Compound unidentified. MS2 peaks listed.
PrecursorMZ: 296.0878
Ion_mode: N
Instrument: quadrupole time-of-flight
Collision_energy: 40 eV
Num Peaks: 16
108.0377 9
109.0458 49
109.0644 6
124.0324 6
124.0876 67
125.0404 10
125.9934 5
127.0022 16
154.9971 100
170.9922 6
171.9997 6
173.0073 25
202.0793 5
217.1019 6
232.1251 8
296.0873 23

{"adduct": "[M-H]-", "neutral_mass": "297.0947", "precursor_ion": "C13H15FN3O2S-", "formula": "C13H16FN3O2S", "rdbe": "7", "groups": "aniline nitrogen; sulfonamide; benzene ring; pyrazole; aryl fluoride", "smiles": "Cc1ccc(F)cc1S(=O)(=O)Nc1c(C)c(C)nn1C"}
